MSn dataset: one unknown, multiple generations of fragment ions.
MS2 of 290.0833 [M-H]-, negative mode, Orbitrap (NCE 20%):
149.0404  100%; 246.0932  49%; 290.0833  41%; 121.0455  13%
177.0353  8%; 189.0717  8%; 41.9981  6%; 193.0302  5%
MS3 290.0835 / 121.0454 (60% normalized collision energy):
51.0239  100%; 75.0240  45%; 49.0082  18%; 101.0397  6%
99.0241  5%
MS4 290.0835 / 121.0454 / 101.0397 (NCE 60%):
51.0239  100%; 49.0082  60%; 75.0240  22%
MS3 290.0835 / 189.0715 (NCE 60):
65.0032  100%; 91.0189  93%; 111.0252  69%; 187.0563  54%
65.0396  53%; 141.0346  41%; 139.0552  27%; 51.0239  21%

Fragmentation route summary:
C15H13FNO4-, minus C7H7NO4 gives C8H6F-, minus FH gives C8H5-
Formula	C15H14FNO4
Smiles	Cc1c(C(=O)N2CCCC2C(=O)O)oc2c(F)cccc12
